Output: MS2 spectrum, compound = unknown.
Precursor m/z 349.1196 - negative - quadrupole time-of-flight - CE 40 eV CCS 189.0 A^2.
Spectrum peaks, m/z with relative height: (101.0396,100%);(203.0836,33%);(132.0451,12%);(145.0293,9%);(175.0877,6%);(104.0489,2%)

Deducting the [M-H]- adduct from the precursor gives 349.1196 + 1.0073 = 350.1269 Da.
For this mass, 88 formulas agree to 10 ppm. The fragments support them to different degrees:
C20H18N2O4 +0.6 ppm, 100%
C13H18N8O2S -1.3 ppm, 100%
C10H16F2N8O4 +1.8 ppm, 100%
C17H19FN2O5 -2.6 ppm, 100%
C15H19ClN6O2 +3.1 ppm, 100%
Parsimony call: C20H18N2O4 (+0.6 ppm, RDBE 13) beats C13H18N8O2S, which covers the fragments equally but needs more heteroatom kinds.
Candidate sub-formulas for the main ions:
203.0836 C11H11N2O2-, loss of C9H6O2
175.0877 C10H11N2O-, loss of C10H6O3
145.0293 C9H5O2-, loss of C11H12N2O2
132.0451 C8H6NO-, loss of C12H11NO3
101.0396 C8H5-, loss of C12H12N2O4
Fragments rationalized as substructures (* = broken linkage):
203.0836 *C(=O)NCc1cccc(C(=O)NCC)c1
175.0877 *NCc1cccc(C(=O)NCC)c1
145.0293 *c1cc2ccccc2c(=O)o1
With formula C20H18N2O4, the structure that explains the spectrum is CCNC(=O)c1cccc(CNC(=O)c2cc3ccccc3c(=O)o2)c1.
